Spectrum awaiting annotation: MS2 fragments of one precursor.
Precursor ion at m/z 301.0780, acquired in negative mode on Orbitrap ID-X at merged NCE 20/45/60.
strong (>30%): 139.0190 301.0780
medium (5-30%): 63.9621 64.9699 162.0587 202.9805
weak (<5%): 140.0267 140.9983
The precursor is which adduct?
[M-H]-
Write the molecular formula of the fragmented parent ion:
C13H18ClN2O2S-
Exercise: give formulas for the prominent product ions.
202.9805 C7H6ClNO2S-; 162.0587 C6H12NO2S-; 64.9699 HO2S-; 63.9621 O2S-
Formula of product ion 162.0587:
C6H12NO2S-
Determine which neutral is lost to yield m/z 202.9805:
C6H12N
State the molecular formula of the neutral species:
C13H19ClN2O2S
Annotation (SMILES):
Cc1ccc(Cl)cc1NS(=O)(=O)N1CCC(C)CC1
